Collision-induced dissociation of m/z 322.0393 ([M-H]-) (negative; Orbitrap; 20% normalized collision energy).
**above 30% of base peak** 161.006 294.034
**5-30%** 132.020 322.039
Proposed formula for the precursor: C15H8N5O2S-
Annotated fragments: 161.006 C9H5OS-
Calculated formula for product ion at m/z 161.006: C9H5OS-
Q: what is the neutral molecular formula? C15H9N5O2S
Inferred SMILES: c1cccc2c(=O)sc(C(=O)Nc3cccn4nnnc34)cc12
